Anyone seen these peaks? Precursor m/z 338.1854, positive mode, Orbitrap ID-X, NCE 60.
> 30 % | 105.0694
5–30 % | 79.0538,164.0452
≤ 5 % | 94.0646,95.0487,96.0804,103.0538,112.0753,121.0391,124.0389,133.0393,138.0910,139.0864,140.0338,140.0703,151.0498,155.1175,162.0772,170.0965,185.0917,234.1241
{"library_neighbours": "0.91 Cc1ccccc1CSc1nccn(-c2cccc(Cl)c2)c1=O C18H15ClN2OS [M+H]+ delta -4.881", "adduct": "[M+H]+", "formula": "C20H23N3O2", "groups": "benzene ring; pyridine; pyrimidine", "smiles": "Cc1ccc(Cn2c(=O)n(CCC(C)C)c(=O)c3cccnc32)cc1"}
